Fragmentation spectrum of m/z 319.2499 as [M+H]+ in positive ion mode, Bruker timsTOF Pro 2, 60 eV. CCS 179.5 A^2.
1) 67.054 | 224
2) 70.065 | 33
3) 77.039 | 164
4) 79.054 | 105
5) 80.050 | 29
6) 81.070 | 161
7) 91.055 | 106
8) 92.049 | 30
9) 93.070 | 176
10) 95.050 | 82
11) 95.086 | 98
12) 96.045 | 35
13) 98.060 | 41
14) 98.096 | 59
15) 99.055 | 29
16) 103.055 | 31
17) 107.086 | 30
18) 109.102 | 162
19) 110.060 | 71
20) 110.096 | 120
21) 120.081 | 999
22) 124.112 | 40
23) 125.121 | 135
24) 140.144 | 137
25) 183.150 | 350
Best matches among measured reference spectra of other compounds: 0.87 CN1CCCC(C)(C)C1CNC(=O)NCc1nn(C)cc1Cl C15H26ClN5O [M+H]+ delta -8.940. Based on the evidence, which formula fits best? C18H30N4O. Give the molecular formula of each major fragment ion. 183.150 C10H19N2O+, 120.081 C8H10N+, 67.054 C5H7+. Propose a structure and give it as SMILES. C1(C)(C)CCCN(C)C1CNC(=O)NCc1ccc(C)c(C)n1.
